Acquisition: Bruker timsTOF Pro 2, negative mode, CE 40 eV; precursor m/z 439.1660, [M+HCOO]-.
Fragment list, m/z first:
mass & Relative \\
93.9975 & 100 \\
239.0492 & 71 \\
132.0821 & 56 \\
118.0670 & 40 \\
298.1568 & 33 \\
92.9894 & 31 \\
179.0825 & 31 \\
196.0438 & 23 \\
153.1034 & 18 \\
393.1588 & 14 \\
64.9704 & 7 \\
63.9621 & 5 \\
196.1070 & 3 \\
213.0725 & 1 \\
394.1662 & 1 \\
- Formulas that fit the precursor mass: C18H26N4O4S (+0.8 ppm), C11H29ClFN6O4P (+4.4 ppm), C17H29Cl2FN4O (-6.2 ppm), C13H24F2N8O2S (-8.4 ppm), C11H27FN4O10 (-8.4 ppm); 110 CHNOPSFCl formulas within 10 ppm
- What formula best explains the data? C18H26N4O4S
- Assign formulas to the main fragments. 298.1568 C17H20N3O2-, 239.0492 C10H11N2O3S-, 132.0821 C9H10N-, 118.0670 C8H8N-, 93.9975 CH4NO2S-
- Output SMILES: CNS(=O)(=O)Cc1ccc(CNC(=O)N2CCCC3C(=O)N(C)CC32)cc1
